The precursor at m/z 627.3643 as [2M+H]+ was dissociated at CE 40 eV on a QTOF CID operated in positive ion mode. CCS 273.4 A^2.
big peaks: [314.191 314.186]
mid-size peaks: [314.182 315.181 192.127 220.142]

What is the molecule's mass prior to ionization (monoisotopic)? 313.1790
Which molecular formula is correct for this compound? C18H23N3O2
Main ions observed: 314.186 C18H24N3O2+
